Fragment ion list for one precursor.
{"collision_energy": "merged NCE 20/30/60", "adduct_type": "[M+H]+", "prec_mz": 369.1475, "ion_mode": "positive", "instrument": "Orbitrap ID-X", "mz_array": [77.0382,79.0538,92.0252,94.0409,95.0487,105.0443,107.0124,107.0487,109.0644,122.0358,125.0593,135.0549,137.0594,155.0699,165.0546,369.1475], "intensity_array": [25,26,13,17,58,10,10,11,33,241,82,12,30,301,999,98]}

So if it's [M+H]+, the molecule itself is 369.1475 - 1.0073 = 368.1402 Da.
Formula: C17H24N2O5S, -1.0 ppm, RDBE 7 (one of 50 candidates at 5 ppm).
Reading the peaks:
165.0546 C9H9O3+, loss of C8H16N2O2S
137.0594 C8H9O2+, loss of C9H16N2O3S
125.0593 C7H9O2+, loss of C10H16N2O3S
122.0358 C7H6O2+, loss of C10H19N2O3S
109.0644 C7H9O+, loss of C10H16N2O4S
95.0487 C6H7O+, loss of C11H18N2O4S
Fragment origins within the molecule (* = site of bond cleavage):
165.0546 *C(=O)c1cc(OC)cc(OC)c1
137.0594 *c1cc(OC)cc(OC)c1
Annotation: COc1cc(OC)cc(C(=O)N2CCN(C3CCS(=O)(=O)C3)CC2)c1, C17H24N2O5S
